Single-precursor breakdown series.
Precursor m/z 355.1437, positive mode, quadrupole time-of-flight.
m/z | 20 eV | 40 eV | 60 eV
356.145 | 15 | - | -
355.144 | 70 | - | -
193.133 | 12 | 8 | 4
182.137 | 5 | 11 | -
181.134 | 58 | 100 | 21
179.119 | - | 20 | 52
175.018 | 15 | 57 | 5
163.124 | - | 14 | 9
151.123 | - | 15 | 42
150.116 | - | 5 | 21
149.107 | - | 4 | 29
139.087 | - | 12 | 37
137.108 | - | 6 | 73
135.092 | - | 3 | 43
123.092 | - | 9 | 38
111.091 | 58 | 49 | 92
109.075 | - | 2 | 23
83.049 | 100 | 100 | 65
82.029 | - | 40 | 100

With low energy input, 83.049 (C5H7O+) is the prominent product ion; with high energy input, 82.029 (C4H4NO+) is.
Precursor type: [M+H]+. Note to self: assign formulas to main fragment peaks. 193.133 C11H17N2O+; 181.134 C10H17N2O+; 179.119 C10H15N2O+; 163.124 C10H15N2+; 151.123 C9H15N2+; 150.116 C9H14N2+; 149.107 C9H13N2+; 139.087 C7H11N2O+. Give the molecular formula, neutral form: C15H22N4O4S. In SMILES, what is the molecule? c1(C)c(C2OCCC2CNS(=O)(=O)Cc2ccon2)c(C)nn1C.
